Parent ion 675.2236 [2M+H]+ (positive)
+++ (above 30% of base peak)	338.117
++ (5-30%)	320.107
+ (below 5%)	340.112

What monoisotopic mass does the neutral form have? 337.1096
Which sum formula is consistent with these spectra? C15H19N3O4S
Instrument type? Bruker timsTOF Pro 2
Which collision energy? 20 eV
Collision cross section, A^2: 243.2
